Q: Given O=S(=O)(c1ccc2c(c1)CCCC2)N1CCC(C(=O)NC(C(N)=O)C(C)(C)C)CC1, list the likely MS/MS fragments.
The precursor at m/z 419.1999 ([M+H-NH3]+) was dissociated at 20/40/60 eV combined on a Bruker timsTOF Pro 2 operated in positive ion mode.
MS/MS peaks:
S, over 30% at m/z 131.0859 [C10H11+],195.0476 [C10H11O2S+],224.0742 [C11H14NO2S+],278.1213 [C15H20NO2S+],306.1163 [C16H20NO3S+],391.2056 [C21H31N2O3S+].
M, 5 to 30% at m/z 82.0649 [C5H8N+],86.0962 [C5H12N+],91.0543 [C7H7+],159.0919,308.1151,419.2006 [C22H31N2O4S+].
Collision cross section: 201.3
